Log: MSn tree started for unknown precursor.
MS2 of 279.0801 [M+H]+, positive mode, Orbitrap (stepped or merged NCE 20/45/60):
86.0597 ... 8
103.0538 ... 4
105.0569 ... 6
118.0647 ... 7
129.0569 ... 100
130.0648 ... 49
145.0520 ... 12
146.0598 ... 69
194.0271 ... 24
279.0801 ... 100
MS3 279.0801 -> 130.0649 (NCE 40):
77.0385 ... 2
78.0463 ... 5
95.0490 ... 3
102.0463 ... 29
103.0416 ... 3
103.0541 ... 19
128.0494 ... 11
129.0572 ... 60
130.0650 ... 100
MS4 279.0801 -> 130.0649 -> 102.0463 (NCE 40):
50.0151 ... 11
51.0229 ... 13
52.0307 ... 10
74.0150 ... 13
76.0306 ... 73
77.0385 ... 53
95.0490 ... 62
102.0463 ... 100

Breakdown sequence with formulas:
C13H15N2O3S+ -(C4H7NO3S)-> C9H8N+ -(CH2N)-> C8H6+
Formula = C13H14N2O3S
Smiles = c1ccc2cnccc2c1S(=O)(=O)N1CCOCC1
Name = 5-(morpholine-4-sulfonyl)isoquinoline
